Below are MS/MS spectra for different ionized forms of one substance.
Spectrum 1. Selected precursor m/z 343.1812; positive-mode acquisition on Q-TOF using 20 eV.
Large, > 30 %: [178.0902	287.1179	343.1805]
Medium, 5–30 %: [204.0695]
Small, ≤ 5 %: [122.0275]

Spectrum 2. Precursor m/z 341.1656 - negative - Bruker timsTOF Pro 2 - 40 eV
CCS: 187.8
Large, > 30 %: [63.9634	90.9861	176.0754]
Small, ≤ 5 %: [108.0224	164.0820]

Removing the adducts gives 342.1739 from 343.1812 as [M+H]+, 342.1729 from 341.1656 as [M-H]-.
What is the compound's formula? C15H26N4O3S. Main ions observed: from the [M+H]+ precursor, 287.1179 C11H19N4O3S+, 204.0695 C8H14NO3S+, 178.0902 C7H16NO2S+, 122.0275 C3H8NO2S+. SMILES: CC(C)(C)n1cc(NC(=O)N2CCC(C)(C)S(=O)(=O)CC2)cn1.
